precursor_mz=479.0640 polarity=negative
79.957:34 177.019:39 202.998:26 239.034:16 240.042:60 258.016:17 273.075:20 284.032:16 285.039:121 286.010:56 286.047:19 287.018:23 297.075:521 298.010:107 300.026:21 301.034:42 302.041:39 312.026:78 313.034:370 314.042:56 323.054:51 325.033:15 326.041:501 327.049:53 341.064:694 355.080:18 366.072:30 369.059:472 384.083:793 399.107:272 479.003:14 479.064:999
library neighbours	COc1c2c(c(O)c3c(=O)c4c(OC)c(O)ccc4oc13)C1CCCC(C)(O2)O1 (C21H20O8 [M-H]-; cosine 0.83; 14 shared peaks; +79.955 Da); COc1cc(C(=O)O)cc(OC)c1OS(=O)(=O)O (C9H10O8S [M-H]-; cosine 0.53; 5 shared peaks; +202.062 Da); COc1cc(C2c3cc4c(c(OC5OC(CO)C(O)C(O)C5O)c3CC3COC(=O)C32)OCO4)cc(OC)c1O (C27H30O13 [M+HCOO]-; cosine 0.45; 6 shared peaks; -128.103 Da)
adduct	[M-H]-
candidate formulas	C13H19Cl2N10O4P (+1.5 ppm), C15H18F6N4O3S2 (-2.4 ppm), C21H20O11S (-2.8 ppm), C14H20N6O9S2 (-4.3 ppm), C18H14F6N4O3S (+4.6 ppm); 256 CHNOPSFCl formulas within 5 ppm
formula	C21H20O11S
fragments	399.107 C21H19O8-, 384.083 C20H16O8-, 369.059 C19H13O8-, 366.072 C20H14O7-, 341.064 C18H13O7-, 323.054 C18H11O6-, 240.042 C14H8O4-, 79.957 O3S-
groups	phenol; methoxy; sulfate ester; benzene ring
smiles	c12c(c(O)c3c(=O)c4c(OC)c(OS(=O)(=O)O)ccc4oc3c1OC)C1CCCC(C)(O2)O1
instrument	Orbitrap ID-X
collision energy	stepped or merged NCE 20/45/60
